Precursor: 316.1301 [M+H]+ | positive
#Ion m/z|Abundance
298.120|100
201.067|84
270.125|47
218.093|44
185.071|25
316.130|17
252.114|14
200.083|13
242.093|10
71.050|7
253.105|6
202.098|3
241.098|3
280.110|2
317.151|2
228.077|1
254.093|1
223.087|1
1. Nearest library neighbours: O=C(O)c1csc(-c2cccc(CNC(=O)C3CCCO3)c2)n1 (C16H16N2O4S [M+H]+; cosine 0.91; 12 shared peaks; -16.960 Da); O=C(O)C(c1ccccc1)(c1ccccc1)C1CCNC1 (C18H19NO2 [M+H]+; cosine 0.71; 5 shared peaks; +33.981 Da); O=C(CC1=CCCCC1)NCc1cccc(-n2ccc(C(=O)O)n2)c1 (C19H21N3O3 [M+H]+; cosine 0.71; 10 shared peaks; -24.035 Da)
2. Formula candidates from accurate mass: C8H19ClFN7O3 (+2.0 ppm), C13H24ClF2NOS (-2.2 ppm), C16H17N3O4 (+2.9 ppm), C11H17F4N3O3 (+7.0 ppm), C11H26ClN3OS2 (+7.1 ppm); 44 CHNOPSFCl formulas within 10 ppm
3. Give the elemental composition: C16H17N3O4
4. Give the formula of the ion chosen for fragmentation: C16H18N3O4+
5. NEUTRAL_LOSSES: H2O (water) to 298.120; CH2O2 (formic acid (or H2O + CO)) to 270.125
6. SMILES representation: O=C(O)c1ccn(-c2cccc(CNC(=O)C3CCCO3)c2)n1
7. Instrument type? Bruker timsTOF Pro 2
8. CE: 20 eV
9. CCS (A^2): 172.2
